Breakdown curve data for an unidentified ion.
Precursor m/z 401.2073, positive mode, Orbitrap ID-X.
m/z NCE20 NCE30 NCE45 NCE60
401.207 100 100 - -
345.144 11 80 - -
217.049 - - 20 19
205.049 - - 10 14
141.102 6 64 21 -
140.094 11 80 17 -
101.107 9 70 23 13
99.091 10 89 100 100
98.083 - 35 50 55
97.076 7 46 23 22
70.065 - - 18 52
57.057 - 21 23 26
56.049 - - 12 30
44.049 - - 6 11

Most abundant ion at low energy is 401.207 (C22H29N2O5+); at high energy it is 99.091 (C5H11N2+).
ADDUCT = [M+H]+
FORMULA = C22H28N2O5
SMILES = Cc1cc(=O)oc2c3c(cc(OCC(=O)N4CCN(C)CC4)c12)OC(C)(C)CC3
